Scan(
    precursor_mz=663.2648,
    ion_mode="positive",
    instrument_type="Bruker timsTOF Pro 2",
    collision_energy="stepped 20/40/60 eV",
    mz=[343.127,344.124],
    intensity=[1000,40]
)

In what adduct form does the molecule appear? [2M+Na]+. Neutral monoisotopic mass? 320.1372. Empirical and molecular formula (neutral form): C16H20N2O5. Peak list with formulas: 343.127 C16H20N2NaO5+.
